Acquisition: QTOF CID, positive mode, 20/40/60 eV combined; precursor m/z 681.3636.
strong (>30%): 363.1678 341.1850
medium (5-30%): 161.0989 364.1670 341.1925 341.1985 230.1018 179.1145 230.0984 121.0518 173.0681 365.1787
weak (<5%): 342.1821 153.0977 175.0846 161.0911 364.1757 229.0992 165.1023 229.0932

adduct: [2M+H]+
neutral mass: 340.1787
formula: C20H24N2O3
fragments: 161.0989 C11H13O+
groups: amide, benzene ring, pyrrolidine
smiles: Cc1cc(C2CCCN2C(=O)C(C)Oc2ccc3c(c2)CCC3)no1
